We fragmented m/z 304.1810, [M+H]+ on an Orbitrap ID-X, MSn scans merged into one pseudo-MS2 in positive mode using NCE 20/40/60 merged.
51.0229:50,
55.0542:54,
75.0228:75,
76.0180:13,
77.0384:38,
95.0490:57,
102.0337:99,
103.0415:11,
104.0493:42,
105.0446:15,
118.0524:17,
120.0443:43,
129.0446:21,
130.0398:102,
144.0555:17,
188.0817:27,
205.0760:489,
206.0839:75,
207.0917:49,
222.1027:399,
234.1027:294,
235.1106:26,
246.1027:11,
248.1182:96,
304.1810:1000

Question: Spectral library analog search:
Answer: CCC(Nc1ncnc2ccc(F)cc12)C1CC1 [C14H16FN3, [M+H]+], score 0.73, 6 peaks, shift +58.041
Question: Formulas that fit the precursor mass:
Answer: C20H21N3 (+0.6 ppm), C12H22F5N3 (+1.1 ppm), C10H19F2N9 (+1.9 ppm), C9H24ClF2N7 (-4.1 ppm); 7 CHNOPSFCl formulas within 5 ppm
Question: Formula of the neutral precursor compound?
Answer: C20H21N3
Question: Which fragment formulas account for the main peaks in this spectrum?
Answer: 248.1182 C16H14N3+, 234.1027 C15H12N3+, 222.1027 C14H12N3+, 206.0839 C14H10N2+, 205.0760 C14H9N2+, 75.0228 C6H3+, 55.0542 C4H7+, 51.0229 C4H3+
Question: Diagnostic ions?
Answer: 77.0384 = phenyl
Question: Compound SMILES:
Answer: c1(N2CCCCC2C)nc(-c2ccccc2)nc2ccccc12
Question: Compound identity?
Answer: 4-(2-methylpiperidin-1-yl)-2-phenylquinazoline
